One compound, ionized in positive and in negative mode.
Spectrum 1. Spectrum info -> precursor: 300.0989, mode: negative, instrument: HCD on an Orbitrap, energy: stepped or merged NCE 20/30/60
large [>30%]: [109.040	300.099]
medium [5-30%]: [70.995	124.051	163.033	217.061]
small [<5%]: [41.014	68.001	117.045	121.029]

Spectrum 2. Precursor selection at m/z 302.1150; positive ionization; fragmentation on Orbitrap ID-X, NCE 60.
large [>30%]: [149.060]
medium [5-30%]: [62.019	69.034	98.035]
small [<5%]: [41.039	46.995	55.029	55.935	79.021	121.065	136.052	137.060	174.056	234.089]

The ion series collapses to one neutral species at 301.1062 from 300.0989 as [M-H]-; 301.1077 from 302.1150 as [M+H]+.
{"formula": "C15H15N3O4", "fragments": "from the [M-H]- precursor, 217.061 C11H9N2O3-; 124.051 C5H6N3O-; 41.014 CHN2-", "smiles": "O=C(Nc1nnc(Cc2ccc3c(c2)OCCO3)o1)C1CC1"}
